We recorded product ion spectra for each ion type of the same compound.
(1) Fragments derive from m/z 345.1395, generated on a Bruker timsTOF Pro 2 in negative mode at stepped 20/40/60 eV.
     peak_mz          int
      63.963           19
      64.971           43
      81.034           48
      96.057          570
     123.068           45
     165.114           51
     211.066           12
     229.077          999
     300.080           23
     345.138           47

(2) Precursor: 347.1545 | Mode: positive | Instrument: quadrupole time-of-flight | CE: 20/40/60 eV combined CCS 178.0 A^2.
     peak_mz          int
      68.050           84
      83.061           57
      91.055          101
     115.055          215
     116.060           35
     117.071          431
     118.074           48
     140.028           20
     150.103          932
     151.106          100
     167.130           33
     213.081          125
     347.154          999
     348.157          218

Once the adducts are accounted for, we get 346.1468 from 345.1395 as [M-H]-, 346.1472 from 347.1545 as [M+H]+.
Formula: C17H22N4O2S
Fragments: from the [M+H]+ precursor, 213.081 C8H13N4OS+, 150.103 C8H12N3+, 117.071 C9H9+, 115.055 C9H7+, 91.055 C7H7+
Smiles: CCc1nc2n(n1)CCCC2NS(=O)(=O)C1Cc2ccccc2C1
